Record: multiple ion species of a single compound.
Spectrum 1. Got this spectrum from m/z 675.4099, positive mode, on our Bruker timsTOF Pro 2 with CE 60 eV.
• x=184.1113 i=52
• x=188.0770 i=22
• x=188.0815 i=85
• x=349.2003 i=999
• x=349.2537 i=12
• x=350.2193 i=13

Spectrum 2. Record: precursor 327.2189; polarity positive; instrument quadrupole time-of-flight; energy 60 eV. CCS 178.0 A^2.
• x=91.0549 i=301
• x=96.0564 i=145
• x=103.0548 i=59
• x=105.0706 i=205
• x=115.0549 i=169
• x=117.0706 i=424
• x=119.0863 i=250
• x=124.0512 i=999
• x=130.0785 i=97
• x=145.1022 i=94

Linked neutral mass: 326.2103 from 675.4099 as [2M+Na]+; 326.2116 from 327.2189 as [M+H]+
Best-fit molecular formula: C19H26N4O. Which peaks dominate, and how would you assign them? from the [M+H]+ precursor, 124.0512 C5H6N3O+; 119.0863 C9H11+; 117.0706 C9H9+; 105.0706 C8H9+; 91.0549 C7H7+. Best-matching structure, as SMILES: Cc1cc(NC(=O)N2CCCc3ccccc3CC2)nn1C(C)C.
